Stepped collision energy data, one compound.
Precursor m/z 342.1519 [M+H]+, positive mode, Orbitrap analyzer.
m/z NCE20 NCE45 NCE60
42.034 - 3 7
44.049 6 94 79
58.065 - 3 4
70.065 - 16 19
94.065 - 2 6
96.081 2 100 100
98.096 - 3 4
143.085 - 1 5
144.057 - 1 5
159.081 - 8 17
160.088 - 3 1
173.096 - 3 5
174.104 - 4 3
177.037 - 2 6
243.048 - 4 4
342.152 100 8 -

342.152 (C20H24NO2S+) is most intense at low collision energy but is overtaken by 96.081 (C6H10N+) at high collision energy.
Candidate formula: C20H23NO2S
Please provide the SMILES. COc1ccc2c(c1)C(C1CCN(C)CC1)Oc1ccccc1S2
Can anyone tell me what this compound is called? methyl 11-(1-methyl-4-piperidinyl)-11H-dibenzo[b,e][1,4]oxathiepin-2-yl ether
